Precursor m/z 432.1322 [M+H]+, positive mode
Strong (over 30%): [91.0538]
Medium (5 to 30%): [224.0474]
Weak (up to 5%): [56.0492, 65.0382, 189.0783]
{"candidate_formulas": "C21H22ClN3O5 (+0.3 ppm), C11H20ClF2N9O5 (+1.2 ppm), C17H26ClF3NO4P (+2.1 ppm), C14H18F5N5O5 (+4.9 ppm); 110 CHNOPSFCl formulas within 5 ppm", "formula": "C21H22ClN3O5", "rdbe": "12", "smiles": "O=C(CNC(=O)OCc1ccccc1)NCCN1Cc2cc(Cl)ccc2OCC1=O", "instrument": "Orbitrap ID-X", "collision_energy": "NCE 60%"}
